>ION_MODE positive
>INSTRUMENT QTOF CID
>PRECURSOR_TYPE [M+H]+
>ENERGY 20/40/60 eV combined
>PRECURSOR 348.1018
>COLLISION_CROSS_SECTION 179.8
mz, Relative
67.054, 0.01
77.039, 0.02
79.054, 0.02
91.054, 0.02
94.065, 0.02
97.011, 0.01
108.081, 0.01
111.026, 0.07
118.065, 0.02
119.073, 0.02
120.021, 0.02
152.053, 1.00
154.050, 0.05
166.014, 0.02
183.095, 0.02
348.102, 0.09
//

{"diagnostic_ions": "77.039 = phenyl", "formula": "C16H17N3O4S", "rdbe": "10", "smiles": "CN(Cc1nc2c(s1)CCCC2)C(=O)c1cccc([N+](=O)[O-])c1O"}
